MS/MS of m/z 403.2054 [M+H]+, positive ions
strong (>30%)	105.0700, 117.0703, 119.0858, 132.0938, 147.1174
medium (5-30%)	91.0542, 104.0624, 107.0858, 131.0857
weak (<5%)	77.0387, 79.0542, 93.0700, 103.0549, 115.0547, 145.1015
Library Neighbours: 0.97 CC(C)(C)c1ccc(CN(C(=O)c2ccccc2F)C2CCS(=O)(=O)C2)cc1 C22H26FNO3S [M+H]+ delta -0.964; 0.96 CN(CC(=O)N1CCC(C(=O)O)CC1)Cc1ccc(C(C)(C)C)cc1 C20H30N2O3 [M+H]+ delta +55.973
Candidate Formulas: C22H30N2O3S (+1.0 ppm), C20H32F2N2S2 (+1.6 ppm), C25H26F4 (+2.6 ppm), C20H35O4PS (-3.1 ppm); 99 CHNOPSFCl formulas within 10 ppm
Formula: C22H30N2O3S
Smiles: Cc1ccc(S(C)(=O)=O)cc1NC(=O)CN(C)Cc1ccc(C(C)(C)C)cc1
Instrument: Bruker timsTOF Pro 2
Collision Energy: 60 eV
Ccs: 201.2
